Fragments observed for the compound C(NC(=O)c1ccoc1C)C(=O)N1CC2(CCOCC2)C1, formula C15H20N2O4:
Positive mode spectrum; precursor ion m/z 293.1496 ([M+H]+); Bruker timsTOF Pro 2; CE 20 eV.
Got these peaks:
128.108,"100" C7H14NO+;109.029,"41" C6H5O2+;166.051,"31" C8H8NO3+;293.150,"26" C15H21N2O4+;138.056,"12" C7H8NO2+;275.140,"7" C15H19N2O3+
Ion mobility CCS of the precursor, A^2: 172.7
